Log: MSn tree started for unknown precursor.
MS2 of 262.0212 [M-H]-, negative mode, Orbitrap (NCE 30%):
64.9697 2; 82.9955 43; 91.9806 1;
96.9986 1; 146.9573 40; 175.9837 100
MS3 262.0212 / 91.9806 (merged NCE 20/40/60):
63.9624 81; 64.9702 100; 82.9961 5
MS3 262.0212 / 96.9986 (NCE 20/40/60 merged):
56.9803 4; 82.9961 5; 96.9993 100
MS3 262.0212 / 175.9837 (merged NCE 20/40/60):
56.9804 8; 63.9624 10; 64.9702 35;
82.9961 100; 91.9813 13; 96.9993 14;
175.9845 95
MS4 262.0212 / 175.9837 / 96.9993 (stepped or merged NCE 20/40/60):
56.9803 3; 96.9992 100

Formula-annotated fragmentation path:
C9H12NO4S2-, minus C8H10O2S gives CH2NO2S-
C9H12NO4S2-, minus C5H9O4S gives C4H3NS-
C9H12NO4S2-, minus C4H6O2 gives C5H6NO2S2-, minus CH3O2S gives C4H3NS-
Predicted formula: C9H13NO4S2
Which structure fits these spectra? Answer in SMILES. OC(=O)C(C)(C)N(C)S(=O)(=O)c1cccs1
